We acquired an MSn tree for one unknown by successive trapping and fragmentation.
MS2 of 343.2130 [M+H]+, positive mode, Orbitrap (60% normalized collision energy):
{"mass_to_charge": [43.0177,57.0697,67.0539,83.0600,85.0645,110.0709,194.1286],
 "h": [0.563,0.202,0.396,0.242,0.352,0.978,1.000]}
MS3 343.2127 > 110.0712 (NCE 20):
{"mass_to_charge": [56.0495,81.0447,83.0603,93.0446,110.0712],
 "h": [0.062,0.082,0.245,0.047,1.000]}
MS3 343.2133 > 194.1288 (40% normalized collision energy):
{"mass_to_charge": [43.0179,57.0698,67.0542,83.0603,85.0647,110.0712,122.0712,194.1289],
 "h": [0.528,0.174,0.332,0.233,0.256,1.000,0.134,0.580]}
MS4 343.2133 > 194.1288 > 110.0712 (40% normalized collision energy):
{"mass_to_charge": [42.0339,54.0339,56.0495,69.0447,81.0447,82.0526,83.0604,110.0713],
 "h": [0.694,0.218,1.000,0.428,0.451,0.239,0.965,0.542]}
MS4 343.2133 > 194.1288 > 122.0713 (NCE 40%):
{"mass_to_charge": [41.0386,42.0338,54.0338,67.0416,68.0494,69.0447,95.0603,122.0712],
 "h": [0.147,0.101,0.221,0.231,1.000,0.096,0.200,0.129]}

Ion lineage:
C19H27N4O2+ -(C14H19NO2)-> C5H8N3+
C19H27N4O2+ -(C9H11NO)-> C10H16N3O+ -(C5H8O)-> C5H8N3+
C19H27N4O2+ -(C9H11NO)-> C10H16N3O+ -(C4H8O)-> C6H8N3+
- Molecular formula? C19H26N4O2
- Candidate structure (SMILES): Cc1ccc(NC(=O)C(C)Nc2cnn(CC3CCCO3)c2)cc1C
